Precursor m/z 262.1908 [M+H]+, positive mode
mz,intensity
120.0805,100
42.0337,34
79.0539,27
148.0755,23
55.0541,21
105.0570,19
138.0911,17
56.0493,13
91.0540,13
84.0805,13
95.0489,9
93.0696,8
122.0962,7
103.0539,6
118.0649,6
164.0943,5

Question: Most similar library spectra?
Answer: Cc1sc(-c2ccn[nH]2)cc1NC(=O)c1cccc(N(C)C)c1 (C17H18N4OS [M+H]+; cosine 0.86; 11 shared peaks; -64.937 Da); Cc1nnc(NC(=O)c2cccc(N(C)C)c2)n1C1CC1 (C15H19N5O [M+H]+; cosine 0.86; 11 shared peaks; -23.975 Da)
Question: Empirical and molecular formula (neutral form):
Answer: C15H23N3O
Question: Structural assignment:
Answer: c1(N(C)C)cccc(C(=O)N(C)C2CCNCC2)c1
Question: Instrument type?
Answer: Orbitrap ID-X
Question: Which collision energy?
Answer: NCE 60
